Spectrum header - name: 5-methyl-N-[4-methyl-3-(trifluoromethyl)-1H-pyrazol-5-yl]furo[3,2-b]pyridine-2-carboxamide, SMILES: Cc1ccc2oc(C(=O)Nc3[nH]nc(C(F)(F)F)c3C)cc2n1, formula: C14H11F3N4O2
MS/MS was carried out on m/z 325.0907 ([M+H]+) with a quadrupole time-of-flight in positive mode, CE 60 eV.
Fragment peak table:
- BIG PEAKS (above 30% of base peak): 134.061 / 77.040 / 106.066 / 79.055 / 172.033 / 104.050
- MID-SIZE PEAKS (5-30%): 105.057 / 133.052 / 118.029 / 90.034 / 122.035 / 159.056 / 119.061
- SMALL PEAKS (below 5%): 78.035 / 89.040 / 160.040
CCS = 176.5
